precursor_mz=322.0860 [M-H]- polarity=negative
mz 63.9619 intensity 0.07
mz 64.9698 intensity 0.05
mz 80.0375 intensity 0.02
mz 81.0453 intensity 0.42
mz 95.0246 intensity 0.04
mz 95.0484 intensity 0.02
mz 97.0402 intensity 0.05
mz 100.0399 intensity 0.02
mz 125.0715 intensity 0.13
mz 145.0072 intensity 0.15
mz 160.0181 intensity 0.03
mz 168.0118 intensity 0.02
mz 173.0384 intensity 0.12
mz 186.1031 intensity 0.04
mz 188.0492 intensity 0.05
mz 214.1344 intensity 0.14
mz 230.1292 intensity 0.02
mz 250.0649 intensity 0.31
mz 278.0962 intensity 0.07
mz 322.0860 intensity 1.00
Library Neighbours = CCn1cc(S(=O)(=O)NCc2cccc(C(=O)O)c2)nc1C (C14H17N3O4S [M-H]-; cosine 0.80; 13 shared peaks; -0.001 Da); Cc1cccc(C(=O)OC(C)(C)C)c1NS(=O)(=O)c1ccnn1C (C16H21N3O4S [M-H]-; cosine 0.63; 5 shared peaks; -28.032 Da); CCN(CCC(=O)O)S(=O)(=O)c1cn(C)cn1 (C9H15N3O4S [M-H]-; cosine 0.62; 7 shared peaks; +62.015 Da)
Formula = C14H17N3O4S
Fragments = 278.0962 C13H16N3O2S-, 250.0649 C11H12N3O2S-, 173.0384 C6H9N2O2S-, 145.0072 C4H5N2O2S-, 81.0453 C4H5N2-
Groups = carboxylic acid, sulfonamide, benzene ring, imidazole
Smiles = CCn1cc(S(=O)(=O)NCc2ccc(C(=O)O)cc2)nc1C
Instrument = Orbitrap ID-X
Collision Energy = merged NCE 20/30/60
